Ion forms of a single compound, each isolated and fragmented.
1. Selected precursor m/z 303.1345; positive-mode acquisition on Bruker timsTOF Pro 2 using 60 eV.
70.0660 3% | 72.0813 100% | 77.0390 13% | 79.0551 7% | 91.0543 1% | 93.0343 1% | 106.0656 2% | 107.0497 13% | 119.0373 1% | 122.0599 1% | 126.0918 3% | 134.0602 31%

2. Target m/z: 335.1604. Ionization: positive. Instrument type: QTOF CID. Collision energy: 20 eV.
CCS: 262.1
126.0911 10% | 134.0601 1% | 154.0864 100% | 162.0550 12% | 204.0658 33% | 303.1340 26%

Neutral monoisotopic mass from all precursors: 334.1534 from 303.1345 as [M+H-CH3OH]+, 334.1531 from 335.1604 as [M+H]+.
1. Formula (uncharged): C17H22N2O5
2. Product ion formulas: from the [M+H-CH3OH]+ precursor, 134.0602 C8H8NO+; 107.0497 C7H7O+; 79.0551 C6H7+; 77.0390 C6H5+; 72.0813 C4H10N+
3. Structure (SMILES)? COC(=O)C(C)(C)N(C)C(=O)CCN1C(=O)COc2ccccc21
